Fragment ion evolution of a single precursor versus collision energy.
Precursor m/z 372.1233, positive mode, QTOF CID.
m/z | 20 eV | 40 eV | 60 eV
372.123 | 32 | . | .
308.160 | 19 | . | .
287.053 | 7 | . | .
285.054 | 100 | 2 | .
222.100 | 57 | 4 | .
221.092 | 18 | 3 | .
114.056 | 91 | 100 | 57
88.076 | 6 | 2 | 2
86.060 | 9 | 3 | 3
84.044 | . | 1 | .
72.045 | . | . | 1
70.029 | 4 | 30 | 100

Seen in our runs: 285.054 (C11H13N2O5S+) tops the low-energy scan, 70.029 (C3H4NO+) tops the high-energy scan.
Q: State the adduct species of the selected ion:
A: [M+H]+
Q: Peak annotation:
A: 285.054 C11H13N2O5S+; 221.092 C11H13N2O3+; 114.056 C5H8NO2+; 70.029 C3H4NO+
Q: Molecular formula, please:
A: C15H21N3O6S
Q: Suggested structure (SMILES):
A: O=C(Oc1cccc(NS(=O)(=O)N2CCOCC2)c1)N1CCOCC1
